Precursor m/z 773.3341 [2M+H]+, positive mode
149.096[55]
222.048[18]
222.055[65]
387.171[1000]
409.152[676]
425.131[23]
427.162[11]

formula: C24H22N2O3
smiles: COc1cc(C)c(NC(=O)c2cccc(Oc3ccc(C#N)cc3)c2)c(C)c1C
instrument: Bruker timsTOF Pro 2
collision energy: 20/40/60 eV combined
ccs: 263.3
